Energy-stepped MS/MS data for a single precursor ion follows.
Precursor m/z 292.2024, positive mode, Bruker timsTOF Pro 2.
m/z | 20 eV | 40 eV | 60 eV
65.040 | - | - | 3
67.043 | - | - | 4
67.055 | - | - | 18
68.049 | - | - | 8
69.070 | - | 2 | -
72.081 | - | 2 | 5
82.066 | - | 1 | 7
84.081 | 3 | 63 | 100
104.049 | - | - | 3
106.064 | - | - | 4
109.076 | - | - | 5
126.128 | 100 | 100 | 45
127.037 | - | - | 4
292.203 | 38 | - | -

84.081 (C5H10N+) becomes the base peak at high energy, while 126.128 (C8H16N+) holds that role at low energy.
Adduct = [M+H]+
Fragments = 126.128 C8H16N+, 84.081 C5H10N+, 67.055 C5H7+
Formula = C16H25N3O2
Smiles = CC(C)N1CCC(Nc2cccc(NC(=O)CO)c2)CC1
